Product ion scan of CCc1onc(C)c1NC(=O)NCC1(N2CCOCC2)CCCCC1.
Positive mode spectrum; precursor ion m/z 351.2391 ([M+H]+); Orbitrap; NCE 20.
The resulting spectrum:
dominant [30-100%]: 88.0755, 264.1704, 351.2383 | intermediate [5-30%]: 86.0599, 112.1120 | minor [0-5%]: 85.0395, 141.0657, 167.1178
